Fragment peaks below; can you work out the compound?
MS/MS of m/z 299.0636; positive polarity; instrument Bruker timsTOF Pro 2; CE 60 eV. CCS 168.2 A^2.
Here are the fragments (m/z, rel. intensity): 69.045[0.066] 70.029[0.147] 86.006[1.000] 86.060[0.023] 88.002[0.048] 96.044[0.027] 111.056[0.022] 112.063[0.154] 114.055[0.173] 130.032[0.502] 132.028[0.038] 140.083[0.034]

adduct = [M+H]+
formula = C11H14N4O2S2
groups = amide, aniline nitrogen, thioether, morpholine, alkyne
smiles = C#CCNC(=O)CSc1nnc(N2CCOCC2)s1
